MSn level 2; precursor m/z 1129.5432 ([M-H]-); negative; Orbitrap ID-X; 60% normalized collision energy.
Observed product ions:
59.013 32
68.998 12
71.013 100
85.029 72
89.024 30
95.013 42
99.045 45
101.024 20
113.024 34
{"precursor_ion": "C55H85O24-", "fragments": "99.045 C5H7O2-, 85.029 C4H5O2-, 71.013 C3H3O2-", "diagnostic_ions": "113.024 = hexuronic-acid or hexose ring fragment; 59.013 = acetate or sugar cross-ring ion", "formula": "C55H86O24", "groups": "carboxylic acid; ester; alcohol; glycoside", "smiles": "CC=C(C)C(=O)OC1C(O)C2(COC(C)=O)C(O)CC3(C)C(=CCC4C5(C)CCC(OC6OC(C(=O)O)C(OC7OC(CO)C(O)C(O)C7O)C(O)C6OC6OC(CO)C(O)C(O)C6O)C(C)(CO)C5CCC43C)C2CC1(C)C"}
